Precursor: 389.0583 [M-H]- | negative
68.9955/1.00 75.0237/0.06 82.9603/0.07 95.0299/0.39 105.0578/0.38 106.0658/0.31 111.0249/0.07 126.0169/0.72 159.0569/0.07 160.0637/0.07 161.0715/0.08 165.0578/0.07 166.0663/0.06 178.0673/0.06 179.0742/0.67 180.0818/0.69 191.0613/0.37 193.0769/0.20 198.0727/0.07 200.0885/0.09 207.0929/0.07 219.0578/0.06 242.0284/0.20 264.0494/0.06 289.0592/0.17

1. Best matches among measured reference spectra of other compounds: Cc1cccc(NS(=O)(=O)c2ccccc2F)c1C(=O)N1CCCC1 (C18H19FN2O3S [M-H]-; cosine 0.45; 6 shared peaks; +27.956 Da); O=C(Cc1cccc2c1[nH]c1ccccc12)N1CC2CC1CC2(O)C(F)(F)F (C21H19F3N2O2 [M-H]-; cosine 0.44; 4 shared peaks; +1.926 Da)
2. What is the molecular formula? C16H14F4N2O3S
3. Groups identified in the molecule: amide; aniline nitrogen; sulfonamide; benzene ring; trifluoromethyl; aryl fluoride
4. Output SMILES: CN(Cc1cccc(NS(=O)(=O)c2ccccc2F)c1)C(=O)C(F)(F)F
5. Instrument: Bruker timsTOF Pro 2
6. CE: 60 eV
7. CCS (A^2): 180.9
